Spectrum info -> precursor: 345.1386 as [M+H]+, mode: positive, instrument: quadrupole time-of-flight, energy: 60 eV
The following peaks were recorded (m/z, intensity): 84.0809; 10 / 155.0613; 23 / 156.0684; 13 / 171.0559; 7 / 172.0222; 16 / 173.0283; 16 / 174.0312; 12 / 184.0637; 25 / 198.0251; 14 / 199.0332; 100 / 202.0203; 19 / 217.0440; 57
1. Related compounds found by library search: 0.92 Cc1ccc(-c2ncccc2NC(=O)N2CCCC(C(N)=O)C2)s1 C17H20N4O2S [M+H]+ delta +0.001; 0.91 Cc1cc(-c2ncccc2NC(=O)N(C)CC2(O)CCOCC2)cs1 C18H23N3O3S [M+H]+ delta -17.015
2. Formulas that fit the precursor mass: C17H20N4O2S (+1.8 ppm), C16H25Cl2F3 (+8.1 ppm), C15H30Cl2O2S (-8.8 ppm); 72 CHNOPSFCl formulas within 10 ppm
3. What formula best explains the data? C17H20N4O2S
4. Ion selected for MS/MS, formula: C17H21N4O2S+
5. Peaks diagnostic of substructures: 84.0809 = tetrahydropyridinium (piperidine type)
6. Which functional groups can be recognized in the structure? amide; urea; pyridine; piperidine; thiophene
7. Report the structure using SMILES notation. Cc1cc(-c2ncccc2NC(=O)N2CCCC(C(N)=O)C2)cs1
